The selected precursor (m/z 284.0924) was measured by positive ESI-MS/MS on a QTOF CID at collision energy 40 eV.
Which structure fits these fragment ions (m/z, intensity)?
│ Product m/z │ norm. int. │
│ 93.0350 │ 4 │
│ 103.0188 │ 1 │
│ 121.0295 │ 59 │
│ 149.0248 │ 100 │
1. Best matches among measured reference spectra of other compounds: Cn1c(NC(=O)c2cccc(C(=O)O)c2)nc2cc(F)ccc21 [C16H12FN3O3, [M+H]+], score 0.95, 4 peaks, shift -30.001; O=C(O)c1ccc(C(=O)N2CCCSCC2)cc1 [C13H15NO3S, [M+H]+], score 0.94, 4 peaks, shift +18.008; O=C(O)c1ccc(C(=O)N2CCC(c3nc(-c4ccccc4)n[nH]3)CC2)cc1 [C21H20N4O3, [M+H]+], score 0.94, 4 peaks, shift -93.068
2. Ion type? [M+H]+
3. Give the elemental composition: C16H13NO4
4. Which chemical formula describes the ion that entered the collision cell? C16H14NO4+
5. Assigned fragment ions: 149.0248 C8H5O3+, 121.0295 C7H5O2+, 93.0350 C6H5O+
6. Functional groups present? carboxylic acid, amide, benzene ring
7. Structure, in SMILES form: O=C(O)c1cccc(C(=O)N2CCOc3ccccc32)c1
8. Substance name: 3-(3,4-dihydro-2H-1,4-benzoxazine-4-carbonyl)benzoic acid
